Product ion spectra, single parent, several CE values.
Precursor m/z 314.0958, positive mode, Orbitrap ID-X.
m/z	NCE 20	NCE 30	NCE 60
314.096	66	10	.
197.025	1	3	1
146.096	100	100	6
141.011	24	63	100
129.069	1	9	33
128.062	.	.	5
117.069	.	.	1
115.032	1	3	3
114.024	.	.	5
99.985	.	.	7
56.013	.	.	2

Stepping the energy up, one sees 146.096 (C10H12N+) lose its lead to 141.011 (C5H5N2OS+).
Ion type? [M+H]+
What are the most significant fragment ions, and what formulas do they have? 146.096 C10H12N+; 141.011 C5H5N2OS+; 129.069 C10H9+
What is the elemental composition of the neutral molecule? C16H15N3O2S
Can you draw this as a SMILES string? Cc1cc(N2C(=O)C3CCC(c4ccccc4)N3C2=O)sn1
